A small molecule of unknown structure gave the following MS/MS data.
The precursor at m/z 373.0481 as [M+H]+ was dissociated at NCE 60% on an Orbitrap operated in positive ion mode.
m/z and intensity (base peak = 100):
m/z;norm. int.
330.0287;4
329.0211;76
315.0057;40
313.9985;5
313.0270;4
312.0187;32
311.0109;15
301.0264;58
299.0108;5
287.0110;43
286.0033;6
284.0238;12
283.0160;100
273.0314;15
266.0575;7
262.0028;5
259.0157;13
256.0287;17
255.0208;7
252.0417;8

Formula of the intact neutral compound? C19H13ClO6. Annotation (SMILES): COc1c(Cl)ccc2oc3cc4c(c(OC)c3c(=O)c12)C1C=COC1O4. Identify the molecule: Austocystin A.
